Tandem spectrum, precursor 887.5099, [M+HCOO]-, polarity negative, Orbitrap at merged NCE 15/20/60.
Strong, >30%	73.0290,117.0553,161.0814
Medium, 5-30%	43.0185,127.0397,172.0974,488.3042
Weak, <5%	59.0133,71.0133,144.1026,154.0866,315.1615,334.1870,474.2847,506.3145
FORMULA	C43H74N2O14
DIAGNOSTIC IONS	59.0133 = acetate or sugar cross-ring ion
NAME	Spiramycin
SMILES	COC1C(O)CC(=O)OC(C)CC=CC=CC(OC2CCC(N(C)C)C(C)O2)C(C)CC(CC=O)C1OC1OC(C)C(OC2CC(C)(O)C(O)C(C)O2)C(N(C)C)C1O
